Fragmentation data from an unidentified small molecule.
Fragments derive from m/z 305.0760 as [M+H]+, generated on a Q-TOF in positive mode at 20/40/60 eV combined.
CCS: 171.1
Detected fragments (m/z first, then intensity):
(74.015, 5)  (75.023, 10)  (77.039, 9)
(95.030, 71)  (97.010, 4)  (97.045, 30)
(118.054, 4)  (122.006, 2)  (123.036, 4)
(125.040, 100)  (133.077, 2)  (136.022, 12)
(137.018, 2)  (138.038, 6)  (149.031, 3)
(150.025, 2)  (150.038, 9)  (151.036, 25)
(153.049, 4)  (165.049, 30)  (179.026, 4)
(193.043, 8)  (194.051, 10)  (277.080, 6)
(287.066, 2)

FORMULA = C15H13FN2O2S
GROUPS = amide, nitrile, benzene ring, thiophene, aryl fluoride
NAME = N-(3-cyano-4,5-dimethylthiophen-2-yl)-2-(4-fluorophenoxy)acetamide
SMILES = Cc1sc(NC(=O)COc2ccc(F)cc2)c(C#N)c1C
